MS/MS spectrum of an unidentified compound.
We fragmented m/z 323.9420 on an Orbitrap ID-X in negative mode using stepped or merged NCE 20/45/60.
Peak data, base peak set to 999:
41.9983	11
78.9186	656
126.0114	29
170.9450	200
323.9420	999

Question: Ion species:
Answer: [M-H]-
Question: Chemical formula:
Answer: C13H9BrClNO2
Question: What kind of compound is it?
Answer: Benzenoids > Benzene and substituted derivatives > Anilides
Question: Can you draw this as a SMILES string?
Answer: O=C(Nc1ccc(Cl)cc1)c1cc(Br)ccc1O
Question: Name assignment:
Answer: 5-Bromo-4'-chlorosalicylanilide
